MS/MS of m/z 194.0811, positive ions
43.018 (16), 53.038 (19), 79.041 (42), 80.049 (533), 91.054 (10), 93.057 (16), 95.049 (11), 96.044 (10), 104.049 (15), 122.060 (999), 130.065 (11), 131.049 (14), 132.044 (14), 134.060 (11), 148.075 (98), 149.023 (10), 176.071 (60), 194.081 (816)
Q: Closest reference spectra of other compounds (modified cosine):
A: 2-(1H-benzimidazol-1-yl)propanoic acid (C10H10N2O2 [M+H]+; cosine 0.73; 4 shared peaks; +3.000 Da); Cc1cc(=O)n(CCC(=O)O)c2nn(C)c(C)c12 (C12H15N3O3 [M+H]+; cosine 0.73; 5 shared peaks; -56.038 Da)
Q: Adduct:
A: [M+H]+
Q: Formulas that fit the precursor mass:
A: C10H11NO3 (-0.4 ppm), C8H13F2NS (+0.8 ppm), C5H12ClN5O (+4.1 ppm)
Q: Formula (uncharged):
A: C10H11NO3
Q: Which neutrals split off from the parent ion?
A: H2O (water) to 176.071, CH2O2 (formic acid (or H2O + CO)) to 148.075
Q: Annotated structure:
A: c1ccc(C2(O)CC(C(=O)O)C2)cn1
Q: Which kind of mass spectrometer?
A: Orbitrap ID-X
Q: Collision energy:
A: stepped or merged NCE 20/30/60
